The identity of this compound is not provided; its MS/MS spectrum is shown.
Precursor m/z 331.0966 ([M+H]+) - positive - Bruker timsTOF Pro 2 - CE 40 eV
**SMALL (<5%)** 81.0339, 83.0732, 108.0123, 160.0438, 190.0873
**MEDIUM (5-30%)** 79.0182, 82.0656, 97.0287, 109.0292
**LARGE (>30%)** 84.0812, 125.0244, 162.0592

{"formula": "C13H18N2O6S", "smiles": "CS(=O)(=O)N1CCCCC1C(=O)NCc1ccc(C(=O)O)o1"}
